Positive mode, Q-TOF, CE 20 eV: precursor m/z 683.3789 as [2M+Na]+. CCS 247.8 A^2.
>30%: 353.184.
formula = C19H26N2O3
fragments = 353.184 C19H26N2NaO3+
rdbe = 8
